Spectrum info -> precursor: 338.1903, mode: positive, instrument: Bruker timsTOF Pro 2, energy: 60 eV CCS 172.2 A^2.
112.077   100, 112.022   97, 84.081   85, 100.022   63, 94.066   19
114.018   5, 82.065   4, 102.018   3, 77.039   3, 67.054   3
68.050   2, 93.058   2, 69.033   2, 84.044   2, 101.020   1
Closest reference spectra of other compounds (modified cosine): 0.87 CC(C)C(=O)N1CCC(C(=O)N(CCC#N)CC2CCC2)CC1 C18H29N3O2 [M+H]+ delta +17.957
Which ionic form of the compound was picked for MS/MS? [M+H]+
Formulas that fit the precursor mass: C25H23N (-0.1 ppm), C17H27N3O2S (+1.9 ppm), C19H28ClNO2 (+6.4 ppm), C14H31N3O2S2 (-8.1 ppm); 29 CHNOPSFCl formulas within 10 ppm
So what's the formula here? C17H27N3O2S
Major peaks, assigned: 112.077 C6H10NO+; 112.022 C5H6NS+; 100.022 C4H6NS+; 94.066 C6H8N+; 84.081 C5H10N+
Any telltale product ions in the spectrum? 84.081 = tetrahydropyridinium (piperidine type)
Report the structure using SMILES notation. CCN(CCc1nccs1)C(=O)C1CCN(C(=O)C(C)C)CC1
